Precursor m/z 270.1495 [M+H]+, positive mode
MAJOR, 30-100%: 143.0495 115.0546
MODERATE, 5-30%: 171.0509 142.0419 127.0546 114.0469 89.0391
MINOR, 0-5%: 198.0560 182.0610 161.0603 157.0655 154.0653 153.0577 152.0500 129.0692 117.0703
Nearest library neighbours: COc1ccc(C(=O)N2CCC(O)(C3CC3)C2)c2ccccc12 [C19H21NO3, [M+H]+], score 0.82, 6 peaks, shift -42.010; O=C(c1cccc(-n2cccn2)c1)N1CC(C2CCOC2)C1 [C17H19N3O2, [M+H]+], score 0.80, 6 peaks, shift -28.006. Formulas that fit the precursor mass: C11H25Cl2N3 (-1.2 ppm), C8H21FN5O2P (+2.0 ppm), C17H19NO2 (+2.4 ppm), C9H23N3O4S (+4.8 ppm), C10H16FN7O (+8.1 ppm); 16 CHNOPSFCl formulas within 10 ppm. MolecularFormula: C17H19NO2. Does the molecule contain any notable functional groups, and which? amide; phenol; benzene ring; pyrrolidine. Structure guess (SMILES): CC1CCN(C(=O)c2cccc3cc(O)ccc23)C1C. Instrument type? Bruker timsTOF Pro 2. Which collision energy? 60 eV. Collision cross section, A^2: 163.4.
